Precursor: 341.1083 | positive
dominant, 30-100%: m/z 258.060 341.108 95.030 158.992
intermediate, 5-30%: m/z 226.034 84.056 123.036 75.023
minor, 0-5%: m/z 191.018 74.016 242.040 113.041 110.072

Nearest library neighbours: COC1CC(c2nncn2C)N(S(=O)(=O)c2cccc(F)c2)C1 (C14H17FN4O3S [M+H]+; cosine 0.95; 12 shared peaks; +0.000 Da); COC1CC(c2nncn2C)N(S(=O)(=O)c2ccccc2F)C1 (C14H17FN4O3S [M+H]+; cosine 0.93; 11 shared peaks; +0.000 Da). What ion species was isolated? [M+H]+. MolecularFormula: C14H17FN4O3S. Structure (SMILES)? COC1CC(c2nncn2C)N(S(=O)(=O)c2ccc(F)cc2)C1. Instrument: Bruker timsTOF Pro 2. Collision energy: stepped 20/40/60 eV. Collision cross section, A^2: 170.5.
